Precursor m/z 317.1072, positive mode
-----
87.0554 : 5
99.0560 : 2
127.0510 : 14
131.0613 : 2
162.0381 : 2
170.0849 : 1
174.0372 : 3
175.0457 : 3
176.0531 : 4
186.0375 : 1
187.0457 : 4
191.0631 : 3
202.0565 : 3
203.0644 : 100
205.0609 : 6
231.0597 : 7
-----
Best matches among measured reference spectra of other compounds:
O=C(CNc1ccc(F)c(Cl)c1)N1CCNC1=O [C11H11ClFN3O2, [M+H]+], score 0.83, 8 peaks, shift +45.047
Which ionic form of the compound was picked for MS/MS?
[M+H]+
How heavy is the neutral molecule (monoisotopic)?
316.0994
Possible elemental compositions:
C15H16N4O2S (+1.7 ppm), C13H23Cl2FO3 (-2.9 ppm), C19H18ClFO (-9.8 ppm); 61 CHNOPSFCl formulas within 10 ppm
Molecular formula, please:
C15H16N4O2S
Unsaturation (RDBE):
10
Best-matching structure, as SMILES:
C(=O)(CNc1cccc(-c2nc(C)cs2)c1)N1CCNC1=O
Can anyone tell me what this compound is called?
1-(2-{[3-(4-methyl-1,3-thiazol-2-yl)phenyl]amino}acetyl)imidazolidin-2-one
MS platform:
Bruker timsTOF Pro 2
Collision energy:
40 eV
Collision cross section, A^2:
168.5
